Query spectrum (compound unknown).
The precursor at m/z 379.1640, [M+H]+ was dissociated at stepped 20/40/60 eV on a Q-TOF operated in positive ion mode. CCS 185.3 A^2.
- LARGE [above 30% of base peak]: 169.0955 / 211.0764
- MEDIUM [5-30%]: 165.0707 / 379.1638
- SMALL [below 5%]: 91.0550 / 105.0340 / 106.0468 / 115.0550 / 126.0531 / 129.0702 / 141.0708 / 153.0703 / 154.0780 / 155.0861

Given [M+H]+, one obtains M = 379.1640 - 1.0073 = 378.1567 Da.
Mass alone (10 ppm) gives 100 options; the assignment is C20H21F3N2O2, error +3.2 ppm, RDBE 10.
Reading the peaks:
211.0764 C14H11O2+, loss of C6H11F3N2
169.0955 C6H12F3N2+, loss of C14H10O2
153.0703 C12H9+, loss of C8H13F3N2O2
126.0531 C4H7F3N+, loss of C16H15NO2
Pieces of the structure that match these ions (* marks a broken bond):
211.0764 *C(=O)c1cc(Cc2ccccc2)ccc1O
169.0955 *N1CCN(CC(F)(F)F)CC1
These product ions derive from O=C(c1cc(Cc2ccccc2)ccc1O)N1CCN(CC(F)(F)F)CC1, molecular formula C20H21F3N2O2.
